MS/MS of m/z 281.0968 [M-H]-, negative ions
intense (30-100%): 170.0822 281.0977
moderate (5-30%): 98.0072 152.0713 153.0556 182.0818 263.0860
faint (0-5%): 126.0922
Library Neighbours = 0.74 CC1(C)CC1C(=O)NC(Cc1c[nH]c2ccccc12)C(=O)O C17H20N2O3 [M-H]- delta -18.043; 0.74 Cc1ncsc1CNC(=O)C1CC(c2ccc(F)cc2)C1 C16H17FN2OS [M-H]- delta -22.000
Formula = C13H18N2O3S
Smiles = O=C(O)C1CCC(C(=O)NCCc2nccs2)CC1
Instrument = Bruker timsTOF Pro 2
Collision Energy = 20 eV
Ccs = 178.4
